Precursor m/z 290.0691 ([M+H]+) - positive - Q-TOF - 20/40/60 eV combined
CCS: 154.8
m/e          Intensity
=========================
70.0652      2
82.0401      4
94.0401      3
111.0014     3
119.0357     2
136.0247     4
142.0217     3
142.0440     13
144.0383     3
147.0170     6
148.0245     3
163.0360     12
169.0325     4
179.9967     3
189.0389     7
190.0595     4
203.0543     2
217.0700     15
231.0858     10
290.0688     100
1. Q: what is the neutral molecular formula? C10H10F3N5S
2. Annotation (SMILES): CCc1nnc(Sc2nccc(C(F)(F)F)n2)n1C
